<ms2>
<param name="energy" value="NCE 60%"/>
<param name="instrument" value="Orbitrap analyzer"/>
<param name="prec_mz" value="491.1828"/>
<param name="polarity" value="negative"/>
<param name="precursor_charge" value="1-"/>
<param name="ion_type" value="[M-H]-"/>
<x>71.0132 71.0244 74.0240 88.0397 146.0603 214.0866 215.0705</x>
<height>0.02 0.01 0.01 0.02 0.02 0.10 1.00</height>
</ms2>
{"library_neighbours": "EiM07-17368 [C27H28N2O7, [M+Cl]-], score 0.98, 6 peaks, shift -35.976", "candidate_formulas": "C27H28N2O7 (+0.9 ppm), C18H38FN2O6PS2 (+1.6 ppm), C19H38ClO10P (+2.0 ppm), C17H27ClF2N10O3 (-4.8 ppm), C18H30F5N4O4P (-4.9 ppm); 167 CHNOPSFCl formulas within 5 ppm", "formula": "C27H28N2O7", "fragments": "215.0705 C13H11O3-; 214.0866 C13H12NO2-", "name": "EiM07-17364", "smiles": "c12c(c(=O)oc3c(C)c(OCC(=O)NC(Cc4ccccc4)C(=O)NCCC(=O)O)ccc13)CCC2"}
